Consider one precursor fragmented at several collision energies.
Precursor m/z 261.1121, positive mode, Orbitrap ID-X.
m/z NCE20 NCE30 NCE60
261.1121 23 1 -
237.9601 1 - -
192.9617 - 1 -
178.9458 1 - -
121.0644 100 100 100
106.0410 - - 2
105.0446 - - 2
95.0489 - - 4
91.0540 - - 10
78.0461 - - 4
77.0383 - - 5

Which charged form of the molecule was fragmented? [M+H]+
Note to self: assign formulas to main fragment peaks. 121.0644 C8H9O+; 91.0540 C7H7+
Predicted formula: C15H16O4
Identify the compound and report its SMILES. COc1ccc(CCc2cc(OC)cc(=O)o2)cc1
Name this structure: 7,8-Dihydroyangonin
